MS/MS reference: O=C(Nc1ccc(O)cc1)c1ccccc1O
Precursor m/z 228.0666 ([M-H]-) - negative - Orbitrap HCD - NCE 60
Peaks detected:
mz: 65.039; relInt: 6; assignment: C5H5-,
mz: 78.034; relInt: 11; assignment: C5H4N-,
mz: 93.034; relInt: 100; assignment: C6H5O-,
mz: 106.029; relInt: 6; assignment: C6H4NO-,
mz: 107.037; relInt: 57; assignment: C6H5NO-,
mz: 108.045; relInt: 32; assignment: C6H6NO-,
mz: 118.029; relInt: 13; assignment: C7H4NO-,
mz: 122.024; relInt: 2,
mz: 134.024; relInt: 13; assignment: C7H4NO2-,
mz: 210.055; relInt: 3; assignment: C13H8NO2-
